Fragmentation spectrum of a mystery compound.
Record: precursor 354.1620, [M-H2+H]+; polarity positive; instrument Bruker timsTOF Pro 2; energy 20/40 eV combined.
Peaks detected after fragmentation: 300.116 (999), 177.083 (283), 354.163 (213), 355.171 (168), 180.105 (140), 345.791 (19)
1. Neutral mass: 355.1696
2. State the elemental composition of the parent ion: C20H21FN3O2+
3. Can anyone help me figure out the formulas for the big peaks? 300.116 C16H15FN3O2+, 177.083 C10H10FN2+
4. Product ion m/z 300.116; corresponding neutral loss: C4H6
5. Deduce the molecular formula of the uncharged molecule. C20H22FN3O2
6. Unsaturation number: 11
7. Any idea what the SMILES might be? O=C(Nc1c(F)cccc1N1CCCC1)c1ccnc(OC2CCC2)c1
